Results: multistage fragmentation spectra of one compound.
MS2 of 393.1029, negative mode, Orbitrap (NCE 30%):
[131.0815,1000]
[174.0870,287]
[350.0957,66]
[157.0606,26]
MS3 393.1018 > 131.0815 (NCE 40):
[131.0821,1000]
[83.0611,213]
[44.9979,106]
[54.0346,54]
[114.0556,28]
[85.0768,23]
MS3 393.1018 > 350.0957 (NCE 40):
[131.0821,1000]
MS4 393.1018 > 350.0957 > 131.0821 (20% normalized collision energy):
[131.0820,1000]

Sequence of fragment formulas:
C17H18FN4O4S- -(CHNO)-> C16H17FN3O3S- -(C11H6FNOS)-> C5H11N2O2-
Question: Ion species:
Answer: [M-H]-
Question: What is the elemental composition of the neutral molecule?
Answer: C17H19FN4O4S
Question: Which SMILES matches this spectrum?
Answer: NC(=O)NCCCC(NC(=O)Cc1csc(-c2ccccc2F)n1)C(=O)O
